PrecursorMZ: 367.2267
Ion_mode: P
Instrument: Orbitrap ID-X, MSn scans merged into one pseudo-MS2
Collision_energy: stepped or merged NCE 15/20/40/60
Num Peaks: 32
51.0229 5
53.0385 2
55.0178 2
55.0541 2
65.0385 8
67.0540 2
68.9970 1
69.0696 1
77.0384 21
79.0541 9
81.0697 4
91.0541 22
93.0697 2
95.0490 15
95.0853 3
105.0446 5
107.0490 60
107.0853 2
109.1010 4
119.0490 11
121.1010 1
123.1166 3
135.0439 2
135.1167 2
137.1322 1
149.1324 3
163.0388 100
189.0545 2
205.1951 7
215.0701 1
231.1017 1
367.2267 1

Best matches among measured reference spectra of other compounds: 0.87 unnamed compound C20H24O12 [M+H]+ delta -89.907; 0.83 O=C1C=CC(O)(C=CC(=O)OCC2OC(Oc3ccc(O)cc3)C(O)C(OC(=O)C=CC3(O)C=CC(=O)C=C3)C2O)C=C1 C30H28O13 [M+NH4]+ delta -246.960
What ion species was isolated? [M+H]+
Neutral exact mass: 366.2195
Molecular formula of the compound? C24H30O3
Telltale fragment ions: 77.0384 = phenyl
What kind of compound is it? Lipids and lipid-like molecules / Prenol lipids
Molecular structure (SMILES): CC(C)=CCCC(C)=CCCC(C)=CCOc1ccc2ccc(=O)oc2c1
Name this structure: Umbelliprenin
Genus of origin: Ferula
